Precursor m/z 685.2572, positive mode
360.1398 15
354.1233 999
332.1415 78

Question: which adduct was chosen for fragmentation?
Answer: [2M+Na]+
Question: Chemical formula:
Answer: C17H18FN3O3
Question: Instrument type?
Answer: Bruker timsTOF Pro 2
Question: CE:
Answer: 20 eV
Question: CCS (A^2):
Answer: 254.8
